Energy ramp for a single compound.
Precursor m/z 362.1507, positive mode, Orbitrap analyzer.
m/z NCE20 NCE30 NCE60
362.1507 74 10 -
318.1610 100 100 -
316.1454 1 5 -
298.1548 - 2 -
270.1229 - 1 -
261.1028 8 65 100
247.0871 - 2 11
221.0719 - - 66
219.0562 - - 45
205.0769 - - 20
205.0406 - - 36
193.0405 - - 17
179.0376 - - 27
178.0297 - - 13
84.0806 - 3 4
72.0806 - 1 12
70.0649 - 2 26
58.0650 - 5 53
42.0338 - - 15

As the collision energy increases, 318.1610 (C17H21FN3O2+) gives way to 261.1028 (C14H14FN2O2+) as the dominant ion.
Ionization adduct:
[M+H]+
Q: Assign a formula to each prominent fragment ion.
318.1610 C17H21FN3O2+; 261.1028 C14H14FN2O2+; 221.0719 C11H10FN2O2+; 219.0562 C11H8FN2O2+; 205.0769 C11H10FN2O+; 205.0406 C10H6FN2O2+; 193.0405 C9H6FN2O2+; 179.0376 C9H6FNO2+
Molecular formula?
C18H20FN3O4
Top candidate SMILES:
CC1COc2c(N3CCN(C)CC3)c(F)cc3c(=O)c(C(=O)O)cn1c23
Structure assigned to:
Levofloxacin
Literature-reported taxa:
Streptomyces hygroscopicus
